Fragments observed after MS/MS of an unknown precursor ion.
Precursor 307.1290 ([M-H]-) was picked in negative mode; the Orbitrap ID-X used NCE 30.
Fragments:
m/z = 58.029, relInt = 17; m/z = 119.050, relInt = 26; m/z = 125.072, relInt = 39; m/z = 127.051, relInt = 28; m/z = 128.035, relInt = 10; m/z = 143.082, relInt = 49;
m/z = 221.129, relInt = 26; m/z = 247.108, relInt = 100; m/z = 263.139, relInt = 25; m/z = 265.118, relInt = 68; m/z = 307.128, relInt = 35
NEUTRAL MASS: 308.1372
FRAGMENTS: 265.118 C13H17N2O4-; 247.108 C13H15N2O3-; 143.082 C6H11N2O2-
NEUTRAL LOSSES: C2H2O (ketene) to 265.118; C2H4O2 (acetic acid) to 247.108
FORMULA: C15H20N2O5
RDBE: 7
CLASS: 1-hydroxy-2-unsubstituted benzenoids
GROUPS: carboxylic acid; amide; phenol; benzene ring
SMILES: CC(=O)NC(CCC(=O)O)C(=O)NCCc1ccc(O)cc1
